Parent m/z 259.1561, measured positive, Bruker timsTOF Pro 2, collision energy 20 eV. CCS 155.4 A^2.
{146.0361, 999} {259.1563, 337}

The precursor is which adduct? [M+H]+. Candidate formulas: C6H20ClFN8 (+1.8 ppm), C14H18N4O (+3.0 ppm), C12H23N2O2P (-3.5 ppm), C13H23ClN2O (-4.1 ppm), C14H26S2 (+4.8 ppm); 10 CHNOPSFCl formulas within 10 ppm. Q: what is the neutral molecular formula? C14H18N4O. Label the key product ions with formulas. 146.0361 C7H4N3O+. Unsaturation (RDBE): 8. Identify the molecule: 2-(propan-2-yl)-1-{pyrazolo[1,5-a]pyrimidine-3-carbonyl}pyrrolidine. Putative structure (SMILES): CC(C)C1CCCN1C(=O)c1cnn2cccnc12.
